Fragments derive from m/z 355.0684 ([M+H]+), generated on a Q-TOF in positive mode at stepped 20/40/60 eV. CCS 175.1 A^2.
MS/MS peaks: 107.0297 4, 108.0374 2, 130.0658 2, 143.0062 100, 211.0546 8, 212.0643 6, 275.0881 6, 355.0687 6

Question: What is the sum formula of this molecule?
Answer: C16H16ClFN2O2S
Question: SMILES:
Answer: NS(=O)(=O)c1ccc2c(c1)N(Cc1ccc(F)cc1Cl)CCC2
